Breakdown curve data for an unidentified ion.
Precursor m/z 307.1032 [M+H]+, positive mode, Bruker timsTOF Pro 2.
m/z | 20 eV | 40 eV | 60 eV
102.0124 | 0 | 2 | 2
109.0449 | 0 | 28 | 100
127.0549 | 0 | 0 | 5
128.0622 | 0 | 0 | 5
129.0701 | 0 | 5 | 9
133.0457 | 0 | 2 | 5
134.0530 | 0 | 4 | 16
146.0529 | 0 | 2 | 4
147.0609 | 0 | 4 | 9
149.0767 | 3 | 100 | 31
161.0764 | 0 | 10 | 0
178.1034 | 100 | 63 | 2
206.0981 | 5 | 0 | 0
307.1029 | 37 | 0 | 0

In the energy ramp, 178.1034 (C11H13FN+) starts as the base peak and 109.0449 (C7H6F+) ends as it.
Q: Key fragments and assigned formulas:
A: 178.1034 C11H13FN+, 161.0764 C11H10F+, 149.0767 C10H10F+, 134.0530 C9H7F+, 109.0449 C7H6F+
Q: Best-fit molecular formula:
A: C14H15FN4OS
Q: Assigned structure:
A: O=C(CN1CCCC1c1cccc(F)c1)Nc1nncs1
Q: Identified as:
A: 2-[2-(3-fluorophenyl)pyrrolidin-1-yl]-N-(1,3,4-thiadiazol-2-yl)acetamide
